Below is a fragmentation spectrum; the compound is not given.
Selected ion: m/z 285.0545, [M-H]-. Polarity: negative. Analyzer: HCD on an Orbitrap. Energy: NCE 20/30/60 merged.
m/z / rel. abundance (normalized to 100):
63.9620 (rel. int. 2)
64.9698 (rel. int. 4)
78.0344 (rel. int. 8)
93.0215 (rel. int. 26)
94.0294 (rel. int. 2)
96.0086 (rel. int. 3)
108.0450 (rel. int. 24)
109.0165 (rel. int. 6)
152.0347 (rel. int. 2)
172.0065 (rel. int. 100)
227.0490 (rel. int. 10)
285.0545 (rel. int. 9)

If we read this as [M-H]-, the neutral should be 285.0545 + 1.0073 = 286.0618 Da.
27 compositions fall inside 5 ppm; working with C11H14N2O5S (-2.0 ppm; RDBE 6).
Candidate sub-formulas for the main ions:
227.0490 C9H11N2O3S-, loss of C2H2O2
172.0065 C6H6NO3S-, loss of C5H7NO2
108.0450 C6H6NO-, loss of C5H7NO4S
93.0215 C5H3NO-, loss of C6H10NO4S
78.0344 C5H4N-, loss of C6H9NO5S
64.9698 HO2S-, loss of C11H12N2O3
What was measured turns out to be C(=C)CN(CC(=O)O)S(=O)(=O)c1cncc(OC)c1, i.e. C11H14N2O5S.
